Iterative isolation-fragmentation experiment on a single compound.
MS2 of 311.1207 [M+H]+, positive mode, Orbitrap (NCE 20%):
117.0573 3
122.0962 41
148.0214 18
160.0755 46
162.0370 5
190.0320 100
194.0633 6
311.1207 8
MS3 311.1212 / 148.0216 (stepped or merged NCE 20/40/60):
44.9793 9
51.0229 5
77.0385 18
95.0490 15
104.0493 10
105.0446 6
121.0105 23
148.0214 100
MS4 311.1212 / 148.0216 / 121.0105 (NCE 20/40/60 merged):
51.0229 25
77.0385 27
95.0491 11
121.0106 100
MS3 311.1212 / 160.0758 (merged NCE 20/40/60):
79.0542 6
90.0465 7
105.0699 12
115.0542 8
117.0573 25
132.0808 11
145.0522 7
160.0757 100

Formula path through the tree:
C18H19N2OS+, minus C10H13NO gives C8H6NS+, minus CHN gives C7H5S+
C18H19N2OS+, minus C8H9NS gives C10H10NO+
formula: C18H18N2OS
name: N-(3,5-dimethylphenyl)-2-(1H-indol-3-ylsulfanyl)acetamide
smiles: Cc1cc(C)cc(NC(=O)CSc2c[nH]c3ccccc23)c1
